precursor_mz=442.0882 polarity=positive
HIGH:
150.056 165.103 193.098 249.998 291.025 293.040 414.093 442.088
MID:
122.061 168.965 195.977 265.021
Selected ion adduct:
[M+H]+
Predicted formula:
C20H20BrN5O2
Exercise: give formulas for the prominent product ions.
414.093 C19H21BrN5O+; 293.040 C12H14BrN4+; 291.025 C12H12BrN4+; 249.998 C10H9BrN3+; 193.098 C10H13N2O2+; 168.965 C7H6Br+; 165.103 C9H13N2O+; 150.056 C8H8NO2+
Key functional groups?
amide, benzene ring, aryl bromide
Proposed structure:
O=C(c1onc2c1CCCC2)N1CCn2c(Cc3cccc(Br)c3)nnc2C1
Instrument:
Bruker timsTOF Pro 2
CE:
40 eV
Collision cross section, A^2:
204.8
